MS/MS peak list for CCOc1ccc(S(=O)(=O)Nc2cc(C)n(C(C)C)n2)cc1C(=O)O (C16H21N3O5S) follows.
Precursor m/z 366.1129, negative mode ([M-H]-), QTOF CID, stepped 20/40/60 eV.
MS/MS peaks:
76.0316 7
92.0267 13
93.0343 15
95.0487 10
105.0342 4
108.0215 17
121.0291 14
138.1036 9
139.9935 21
141.0014 100
155.9885 12
156.0124 12
168.9964 12
185.0274 19
236.0497 24
278.0968 79
280.0762 9
294.0916 67
322.1225 19
366.1123 6
CCS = 178.5
